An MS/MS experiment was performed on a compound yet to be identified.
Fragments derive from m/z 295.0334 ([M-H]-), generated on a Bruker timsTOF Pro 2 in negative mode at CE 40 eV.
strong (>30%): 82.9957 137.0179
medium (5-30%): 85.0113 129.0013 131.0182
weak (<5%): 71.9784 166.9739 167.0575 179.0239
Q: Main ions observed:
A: 129.0013 C5H5O2S-, 85.0113 C4H5S-, 82.9957 C4H3S-
Q: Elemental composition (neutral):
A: C11H12N4O2S2
Q: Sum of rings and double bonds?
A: 8
Q: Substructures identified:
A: lactone; thioether; thiophene
Q: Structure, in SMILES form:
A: CC1CC(Sc2nnnn2Cc2cccs2)C(=O)O1
